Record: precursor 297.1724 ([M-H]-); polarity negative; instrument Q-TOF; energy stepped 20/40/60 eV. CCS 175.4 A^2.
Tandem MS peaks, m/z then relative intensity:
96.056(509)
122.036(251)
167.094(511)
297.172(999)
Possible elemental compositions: C17H22N4O (+1.1 ppm), C17H30S2 (+2.6 ppm), C12H22F4N4 (+5.4 ppm), C11H27ClN4O3 (+8.4 ppm), C10H27N4O4P (+9.0 ppm); 17 CHNOPSFCl formulas within 10 ppm. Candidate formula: C17H22N4O. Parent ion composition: C17H21N4O-. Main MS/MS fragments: 167.094 C7H11N4O-, 122.036 C5H4N3O-, 96.056 C4H6N3-. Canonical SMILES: c12ccccc1CCCC2n1ncc(C)c1NC(=O)CNC.
